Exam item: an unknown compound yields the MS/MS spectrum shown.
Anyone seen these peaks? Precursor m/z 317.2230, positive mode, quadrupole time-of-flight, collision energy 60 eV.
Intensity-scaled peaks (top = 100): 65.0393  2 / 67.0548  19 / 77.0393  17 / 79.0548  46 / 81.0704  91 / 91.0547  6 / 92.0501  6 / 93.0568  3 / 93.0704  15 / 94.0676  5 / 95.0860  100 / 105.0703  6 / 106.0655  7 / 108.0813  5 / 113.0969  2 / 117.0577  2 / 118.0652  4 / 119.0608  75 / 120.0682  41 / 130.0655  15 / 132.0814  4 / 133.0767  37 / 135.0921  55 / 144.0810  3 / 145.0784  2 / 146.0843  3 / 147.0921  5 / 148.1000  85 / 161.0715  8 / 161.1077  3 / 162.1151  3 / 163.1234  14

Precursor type [M+H]+; M(neutral) = 317.2230 - 1.0073 = 316.2157 Da.
Within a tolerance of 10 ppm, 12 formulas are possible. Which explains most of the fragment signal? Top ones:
C19H28N2O2 +2.0 ppm, 98%
C12H25FN8O +6.9 ppm, 76%
C14H26F2N6 -9.4 ppm, 76%
m/z 113.0969 cannot arise from C14H26F2N6, but from C19H28N2O2 it is readily C7H13O+.
The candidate C19H28N2O2 wins on explained fragment intensity; error +2.0 ppm, RDBE 7.
Identify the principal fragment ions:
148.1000 C9H12N2+, loss of C10H17O2
135.0921 C8H11N2+, loss of C11H18O2
120.0682 C7H8N2+, loss of C12H21O2
119.0608 C7H7N2+, loss of C12H22O2
95.0860 C7H11+, loss of C12H18N2O2
81.0704 C6H9+, loss of C13H20N2O2
79.0548 C6H7+, loss of C13H22N2O2
Give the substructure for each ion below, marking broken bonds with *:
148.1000 *N1CCCN(*)c2ccccc21
95.0860 *CC1CCCC(*)C1
81.0704 *C1CCCC(*)C1
On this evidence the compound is 2-(3-methoxycyclohexyl)-1-(5-methyl-2,3,4,5-tetrahydro-1H-1,5-benzodiazepin-1-yl)ethan-1-one (C19H28N2O2), SMILES C1C(CC(=O)N2CCCN(C)c3ccccc32)CCCC1OC.
Stereo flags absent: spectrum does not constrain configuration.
